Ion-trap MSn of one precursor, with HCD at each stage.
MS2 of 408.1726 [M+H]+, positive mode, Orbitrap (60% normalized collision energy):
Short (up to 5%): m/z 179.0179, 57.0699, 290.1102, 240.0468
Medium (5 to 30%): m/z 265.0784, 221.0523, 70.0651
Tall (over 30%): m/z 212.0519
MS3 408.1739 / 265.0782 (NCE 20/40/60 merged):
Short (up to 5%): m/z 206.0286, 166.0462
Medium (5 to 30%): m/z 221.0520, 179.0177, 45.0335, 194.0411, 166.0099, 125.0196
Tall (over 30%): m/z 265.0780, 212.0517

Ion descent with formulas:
C20H24F2N3O4+, minus C7H13NO2 gives C13H11F2N2O2+
1. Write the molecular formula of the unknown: C20H23F2N3O4
2. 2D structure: COc1cc(C(=O)N2CCN(C(=O)OC(C)(C)C)CC2)nc2c(F)cc(F)cc12
